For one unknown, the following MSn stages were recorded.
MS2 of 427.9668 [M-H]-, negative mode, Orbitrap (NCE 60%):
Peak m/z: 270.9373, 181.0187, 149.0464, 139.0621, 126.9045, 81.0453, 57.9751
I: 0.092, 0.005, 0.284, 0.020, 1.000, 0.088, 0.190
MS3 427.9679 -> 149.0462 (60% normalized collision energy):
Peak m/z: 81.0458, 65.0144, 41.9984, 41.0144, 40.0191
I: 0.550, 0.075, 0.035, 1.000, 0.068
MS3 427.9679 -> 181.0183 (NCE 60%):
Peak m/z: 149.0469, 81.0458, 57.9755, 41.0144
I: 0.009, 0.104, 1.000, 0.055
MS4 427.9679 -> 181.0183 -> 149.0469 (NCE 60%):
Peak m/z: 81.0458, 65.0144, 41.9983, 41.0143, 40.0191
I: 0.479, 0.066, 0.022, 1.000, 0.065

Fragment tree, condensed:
C13H11IN5O2S- -(C7H6INO)-> C6H5N4OS- -(S)-> C6H5N4O-
FORMULA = C13H12IN5O2S
NAME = 2-iodo-N-({2-[(3-methyl-1H-pyrazol-5-yl)carbonyl]hydrazino}carbothioyl)benzamide
SMILES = Ic1ccccc1C(=O)NC(=S)NNC(=O)c1cc(C)[nH]n1
